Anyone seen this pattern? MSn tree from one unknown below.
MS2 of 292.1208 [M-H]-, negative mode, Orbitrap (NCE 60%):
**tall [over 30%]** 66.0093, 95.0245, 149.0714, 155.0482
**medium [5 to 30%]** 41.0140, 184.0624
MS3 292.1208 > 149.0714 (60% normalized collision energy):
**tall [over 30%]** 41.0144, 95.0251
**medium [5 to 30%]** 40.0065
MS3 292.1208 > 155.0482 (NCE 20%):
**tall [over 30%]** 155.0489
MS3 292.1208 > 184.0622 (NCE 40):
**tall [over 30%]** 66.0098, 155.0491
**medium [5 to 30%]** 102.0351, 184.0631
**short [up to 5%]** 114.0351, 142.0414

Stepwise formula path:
C16H14N5O- -(C8H5N3)-> C8H9N2O-
C16H14N5O- -(C7H8O)-> C9H6N5-
Q: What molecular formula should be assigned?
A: C16H15N5O
Q: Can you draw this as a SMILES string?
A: c1ccc(-c2n[nH]nc2-c2noc(C3CC4(CC4)C3)n2)cc1
